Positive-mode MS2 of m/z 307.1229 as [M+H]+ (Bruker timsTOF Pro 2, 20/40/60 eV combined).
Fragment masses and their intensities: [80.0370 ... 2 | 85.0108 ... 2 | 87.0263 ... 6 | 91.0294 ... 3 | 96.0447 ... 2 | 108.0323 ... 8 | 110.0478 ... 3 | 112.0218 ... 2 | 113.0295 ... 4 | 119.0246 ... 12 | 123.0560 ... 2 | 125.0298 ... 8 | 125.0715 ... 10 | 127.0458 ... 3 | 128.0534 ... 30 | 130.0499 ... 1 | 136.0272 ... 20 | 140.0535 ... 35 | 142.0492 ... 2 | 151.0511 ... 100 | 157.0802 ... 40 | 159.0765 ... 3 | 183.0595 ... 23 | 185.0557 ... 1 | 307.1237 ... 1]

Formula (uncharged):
C14H18N4O2S
Identify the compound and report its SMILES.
CCc1cnc(CCNC(=O)Nc2ccc(OC)nc2)s1
Record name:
3-[2-(5-ethyl-1,3-thiazol-2-yl)ethyl]-1-(6-methoxypyridin-3-yl)urea
